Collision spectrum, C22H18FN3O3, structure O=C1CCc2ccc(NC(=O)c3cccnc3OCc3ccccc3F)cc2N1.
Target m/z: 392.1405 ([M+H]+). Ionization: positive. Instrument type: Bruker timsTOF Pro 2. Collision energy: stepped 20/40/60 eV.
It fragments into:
HIGH (> 30 %): m/z 109.0456, 230.0616
MID (5–30 %): m/z 122.0244, 374.1306, 392.1408
LOW (≤ 5 %): m/z 83.0295
CCS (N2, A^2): 193.9
